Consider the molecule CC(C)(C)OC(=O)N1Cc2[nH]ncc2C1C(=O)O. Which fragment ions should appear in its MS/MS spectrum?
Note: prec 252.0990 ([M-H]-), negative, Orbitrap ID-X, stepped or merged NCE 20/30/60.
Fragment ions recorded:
106.0405(100)
252.0986(70)
73.0653(28)
57.0340(20)
65.0139(17)
152.0459(13)
208.1086(8)
134.0355(7)
96.0447(5)
108.0562(3)
107.0242(2)
